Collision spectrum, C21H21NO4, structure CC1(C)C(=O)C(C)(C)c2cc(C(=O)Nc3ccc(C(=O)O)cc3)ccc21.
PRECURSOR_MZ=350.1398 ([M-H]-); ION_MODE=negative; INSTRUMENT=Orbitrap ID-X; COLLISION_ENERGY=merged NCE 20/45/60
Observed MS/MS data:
ProductMz | I | label
350.138 | 100 | C21H20NO4-
335.115 | 31 | C20H17NO4-
291.125 | 9 | C19H17NO2-
334.107 | 8 | C20H16NO4-
306.149 | 8 | C20H20NO2-
172.089 | 7 | C12H12O-
320.092 | 6 | C19H14NO4-
162.019 | 6 | C8H4NO3-
